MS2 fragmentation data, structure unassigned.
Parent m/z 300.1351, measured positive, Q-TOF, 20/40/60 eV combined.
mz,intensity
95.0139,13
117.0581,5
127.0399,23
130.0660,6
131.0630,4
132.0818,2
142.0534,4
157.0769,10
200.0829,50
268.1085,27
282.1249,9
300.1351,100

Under [M+H]+, neutral M equals 300.1351 - 1.0073 = 299.1278 Da.
Mass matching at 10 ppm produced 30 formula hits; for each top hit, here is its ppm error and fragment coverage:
C8H19ClFN7O2 +1.8 ppm, 67%
C16H17N3O3 +2.8 ppm, 97%
C8H21N5O5S +5.0 ppm, 65%
C10H18N7O2P +6.2 ppm, 85%
C9H14FN9O2 +7.9 ppm, 85%
Note: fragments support C16H17N3O3 best. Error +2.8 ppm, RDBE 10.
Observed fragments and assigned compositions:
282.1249 C16H16N3O2+, loss of water (H2O)
268.1085 C15H14N3O2+, loss of methanol (CH4O)
200.0829 C11H10N3O+, loss of C5H8O2
157.0769 C10H9N2+, loss of C6H9NO3
142.0534 C9H6N2+, loss of C7H12NO3
127.0399 C6H7O3+, loss of C10H11N3
95.0139 C5H3O2+, loss of C11H15N3O
Formula C16H17N3O3 - structure COC(=O)C1(C(=O)Nc2cc(C)n(-c3ccccc3)n2)CC1.
